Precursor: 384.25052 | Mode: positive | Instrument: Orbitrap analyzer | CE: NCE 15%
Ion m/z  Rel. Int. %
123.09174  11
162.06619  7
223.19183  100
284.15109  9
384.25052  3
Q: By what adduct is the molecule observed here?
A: [M+H]+
Q: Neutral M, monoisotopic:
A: 383.2434
Q: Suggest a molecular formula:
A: C20H29N7O
Q: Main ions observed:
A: 223.19183 C12H23N4+, 162.06619 C8H8N3O+, 123.09174 C7H11N2+
Q: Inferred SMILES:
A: CCCn1cc(CN2CCCN(C(=O)Nc3ccc(C4CC4)nn3)CC2)cn1
